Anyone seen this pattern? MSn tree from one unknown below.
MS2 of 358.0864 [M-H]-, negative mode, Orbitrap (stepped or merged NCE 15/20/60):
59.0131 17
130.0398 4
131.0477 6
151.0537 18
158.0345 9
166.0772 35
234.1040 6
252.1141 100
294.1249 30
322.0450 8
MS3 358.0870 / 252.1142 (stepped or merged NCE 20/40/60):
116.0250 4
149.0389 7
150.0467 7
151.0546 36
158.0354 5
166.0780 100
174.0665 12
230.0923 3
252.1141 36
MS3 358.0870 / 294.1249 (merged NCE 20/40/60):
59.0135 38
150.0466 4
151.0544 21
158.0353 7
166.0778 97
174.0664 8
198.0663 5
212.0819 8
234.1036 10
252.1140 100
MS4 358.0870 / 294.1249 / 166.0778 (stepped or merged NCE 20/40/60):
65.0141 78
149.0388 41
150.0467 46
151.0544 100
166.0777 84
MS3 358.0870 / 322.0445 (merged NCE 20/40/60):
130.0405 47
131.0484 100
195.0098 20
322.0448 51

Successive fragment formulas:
C14H17FN3O5S-, minus C2H2O3S gives C12H15FN3O2-
C14H17FN3O5S-, minus O2S gives C14H17FN3O3-, minus C6H8O3 gives C8H9FN3-
C14H17FN3O5S-, minus H6NO gives C14H11FN2O4S-
1. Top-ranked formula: C14H18FN3O5S
2. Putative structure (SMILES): CC(=O)OC(C)(C)C(=O)Nc1cc2c(cc1F)N(C)S(=O)(=O)N2C
